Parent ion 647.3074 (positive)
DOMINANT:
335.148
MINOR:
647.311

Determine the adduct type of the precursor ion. [2M+Na]+
What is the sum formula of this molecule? C17H20N4O2
Elemental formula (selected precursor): C34H40N8NaO4+
Instrument: Bruker timsTOF Pro 2
Energy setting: 20/40/60 eV combined
Collision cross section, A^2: 250.6
